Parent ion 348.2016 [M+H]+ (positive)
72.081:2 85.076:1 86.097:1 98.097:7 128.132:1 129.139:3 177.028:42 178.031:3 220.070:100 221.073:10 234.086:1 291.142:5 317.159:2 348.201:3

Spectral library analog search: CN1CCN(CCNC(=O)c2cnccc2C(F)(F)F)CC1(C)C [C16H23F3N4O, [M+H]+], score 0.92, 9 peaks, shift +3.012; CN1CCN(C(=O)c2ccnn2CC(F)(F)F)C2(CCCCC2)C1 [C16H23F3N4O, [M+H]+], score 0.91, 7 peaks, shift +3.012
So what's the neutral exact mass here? 347.1933
Q: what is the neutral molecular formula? C15H24F3N5O
Which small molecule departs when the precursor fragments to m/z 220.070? C7H16N2
Identify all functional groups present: amide; tertiary amine; piperazine; pyrazole; trifluoromethyl
Any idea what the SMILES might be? FC(F)(F)c1cc(C(=O)NCCN2CCN(C)C(C)(C)C2)n(C)n1
MS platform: Bruker timsTOF Pro 2
Energy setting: 40 eV
Collision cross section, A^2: 181.9
